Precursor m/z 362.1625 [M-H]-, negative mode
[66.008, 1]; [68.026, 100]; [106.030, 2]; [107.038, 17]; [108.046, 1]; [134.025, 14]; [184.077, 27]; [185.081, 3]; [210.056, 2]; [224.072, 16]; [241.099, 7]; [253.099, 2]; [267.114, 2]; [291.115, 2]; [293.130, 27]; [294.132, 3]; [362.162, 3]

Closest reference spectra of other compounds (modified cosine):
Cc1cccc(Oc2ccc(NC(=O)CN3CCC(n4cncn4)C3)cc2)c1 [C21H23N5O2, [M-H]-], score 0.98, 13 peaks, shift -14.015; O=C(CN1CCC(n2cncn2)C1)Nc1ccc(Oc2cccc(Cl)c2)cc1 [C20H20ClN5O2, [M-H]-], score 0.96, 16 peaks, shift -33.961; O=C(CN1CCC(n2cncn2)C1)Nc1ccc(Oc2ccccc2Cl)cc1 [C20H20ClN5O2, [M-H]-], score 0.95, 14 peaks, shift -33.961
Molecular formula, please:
C20H21N5O2
Which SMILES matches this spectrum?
c1ccccc1Oc1ccc(NC(=O)CN2CCC(n3cncn3)C2)cc1
Instrument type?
Bruker timsTOF Pro 2
Which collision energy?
40 eV
Collision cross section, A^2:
197.6
